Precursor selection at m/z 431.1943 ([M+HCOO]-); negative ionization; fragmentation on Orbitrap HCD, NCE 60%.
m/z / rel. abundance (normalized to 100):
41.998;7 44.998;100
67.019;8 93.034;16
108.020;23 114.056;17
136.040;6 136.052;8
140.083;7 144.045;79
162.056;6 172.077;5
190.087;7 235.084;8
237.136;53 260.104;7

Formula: C20H26N4O4
Smiles: N1(C(=O)c2ccccc2OCC)CCCC1C(=O)Nc1cnn(CCOC)c1
